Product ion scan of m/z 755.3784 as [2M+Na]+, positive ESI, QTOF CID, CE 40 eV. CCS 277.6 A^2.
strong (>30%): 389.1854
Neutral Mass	366.1943
Formula	C22H26N2O3
